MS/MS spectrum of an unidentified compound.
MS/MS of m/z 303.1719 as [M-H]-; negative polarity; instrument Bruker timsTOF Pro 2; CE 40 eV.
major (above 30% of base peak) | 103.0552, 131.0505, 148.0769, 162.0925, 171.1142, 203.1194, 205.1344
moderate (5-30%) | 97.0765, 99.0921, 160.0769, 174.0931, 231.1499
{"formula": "C17H24N2O3", "smiles": "C(=O)(O)CCN1CCCN(C(=O)CCc2ccccc2)CC1"}
